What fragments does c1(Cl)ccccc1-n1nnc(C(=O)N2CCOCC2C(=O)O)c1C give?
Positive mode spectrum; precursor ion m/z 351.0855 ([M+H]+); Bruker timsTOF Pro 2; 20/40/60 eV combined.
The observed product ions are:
#m/z I
86.061 0.09
111.000 0.17
152.027 1.00
164.027 0.21
178.042 0.11
192.022 0.42
192.058 0.09
194.037 0.25
210.032 0.40
220.028 0.14
305.080 0.30
351.086 0.17
CCS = 175.2
